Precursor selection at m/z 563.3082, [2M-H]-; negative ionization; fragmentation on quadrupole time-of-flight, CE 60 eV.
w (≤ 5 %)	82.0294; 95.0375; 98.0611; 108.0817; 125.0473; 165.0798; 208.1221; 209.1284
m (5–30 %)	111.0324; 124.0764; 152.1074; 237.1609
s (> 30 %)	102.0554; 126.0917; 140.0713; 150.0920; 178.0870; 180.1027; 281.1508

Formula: C14H22N2O4
Smiles: C(=O)(C1CC(=O)N(C2CCCC2)C1)N(CC)CC(=O)O
